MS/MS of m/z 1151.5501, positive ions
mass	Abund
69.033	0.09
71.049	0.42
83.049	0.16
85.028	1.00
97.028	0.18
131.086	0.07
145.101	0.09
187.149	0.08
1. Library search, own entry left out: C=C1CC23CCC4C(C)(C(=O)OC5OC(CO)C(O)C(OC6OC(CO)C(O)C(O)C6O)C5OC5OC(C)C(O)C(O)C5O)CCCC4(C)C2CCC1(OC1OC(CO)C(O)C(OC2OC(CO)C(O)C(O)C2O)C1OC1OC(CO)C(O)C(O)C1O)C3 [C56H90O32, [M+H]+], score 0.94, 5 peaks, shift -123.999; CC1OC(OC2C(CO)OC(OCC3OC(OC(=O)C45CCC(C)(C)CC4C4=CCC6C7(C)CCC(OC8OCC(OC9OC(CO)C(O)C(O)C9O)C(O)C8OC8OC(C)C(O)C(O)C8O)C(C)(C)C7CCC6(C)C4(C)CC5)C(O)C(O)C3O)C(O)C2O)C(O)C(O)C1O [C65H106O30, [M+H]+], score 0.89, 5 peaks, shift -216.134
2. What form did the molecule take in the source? [M+H]+
3. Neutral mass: 1150.5407
4. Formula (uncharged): C54H86O26
5. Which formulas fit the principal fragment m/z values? 97.028 C5H5O2+, 85.028 C4H5O2+, 83.049 C5H7O+, 71.049 C4H7O+, 69.033 C4H5O+
6. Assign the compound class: Terpene glycosides
7. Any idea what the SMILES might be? CC1OC(OC2C(CO)OC(OCC3OC(OC(=O)C45CCC6(C)C(=CCC7C8(C)CC(O)C(O)C(C)(C(=O)O)C8CCC76C)C4CC(C)(C)CC5O)C(OC4OC(CO)C(O)C(O)C4O)C(O)C3O)C(O)C2O)C(O)C(O)C1O
8. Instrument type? Orbitrap ID-X
9. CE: NCE 60
